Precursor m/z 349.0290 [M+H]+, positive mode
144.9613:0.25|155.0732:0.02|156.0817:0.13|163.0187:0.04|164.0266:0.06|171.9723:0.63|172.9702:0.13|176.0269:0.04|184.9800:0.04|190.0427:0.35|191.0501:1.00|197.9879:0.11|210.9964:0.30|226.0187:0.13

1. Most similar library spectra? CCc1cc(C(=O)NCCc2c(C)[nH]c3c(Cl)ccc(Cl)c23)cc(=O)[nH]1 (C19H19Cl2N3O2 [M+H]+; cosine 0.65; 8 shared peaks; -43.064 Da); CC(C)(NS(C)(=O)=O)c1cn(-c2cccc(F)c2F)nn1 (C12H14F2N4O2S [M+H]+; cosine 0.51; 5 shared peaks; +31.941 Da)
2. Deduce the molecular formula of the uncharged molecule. C12H14Cl2N4O2S
3. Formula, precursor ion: C12H15Cl2N4O2S+
4. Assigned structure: CC(C)(NS(C)(=O)=O)c1cn(-c2cc(Cl)cc(Cl)c2)nn1
5. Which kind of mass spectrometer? Bruker timsTOF Pro 2
6. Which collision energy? 40 eV
7. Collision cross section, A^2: 258.0
